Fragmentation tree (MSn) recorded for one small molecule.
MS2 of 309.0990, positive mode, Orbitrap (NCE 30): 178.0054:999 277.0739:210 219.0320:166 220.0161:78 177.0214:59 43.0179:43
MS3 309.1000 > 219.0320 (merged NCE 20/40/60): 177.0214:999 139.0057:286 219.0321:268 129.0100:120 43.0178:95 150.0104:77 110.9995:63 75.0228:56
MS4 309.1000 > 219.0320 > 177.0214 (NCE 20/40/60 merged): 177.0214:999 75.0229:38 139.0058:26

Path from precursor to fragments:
C15H18ClN2O3+ -(C4H10O2)-> C11H8ClN2O+ -(C2H2O)-> C9H6ClN2+
Precursor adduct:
[M+H]+
What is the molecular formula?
C15H17ClN2O3
Inferred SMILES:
COCC(C)NC(=O)c1c(-c2ccccc2Cl)noc1C
